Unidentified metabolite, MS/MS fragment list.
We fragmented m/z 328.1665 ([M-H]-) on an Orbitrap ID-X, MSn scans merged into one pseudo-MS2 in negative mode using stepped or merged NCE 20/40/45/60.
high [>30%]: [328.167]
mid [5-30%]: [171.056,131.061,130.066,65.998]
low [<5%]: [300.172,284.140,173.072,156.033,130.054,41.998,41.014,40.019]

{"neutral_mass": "329.1739", "precursor_ion": "C18H22N3O3-", "fragments": "300.172 C17H22N3O2-; 171.056 C10H7N2O-; 131.061 C8H7N2-; 65.998 C3NO-; 41.998 CNO-", "neutral_losses": "CO (carbon monoxide) to 300.172", "diagnostic_ions": "41.998 = cyanate", "formula": "C18H23N3O3", "rdbe": "9", "groups": "amide, benzene ring, morpholine, pyrazole", "smiles": "CCC1(C)COCCN1C(=O)c1cc(=O)n(-c2ccc(C)cc2)[nH]1", "name": "5-(3-ethyl-3-methylmorpholine-4-carbonyl)-2-(4-methylphenyl)-2,3-dihydro-1H-pyrazol-3-one"}
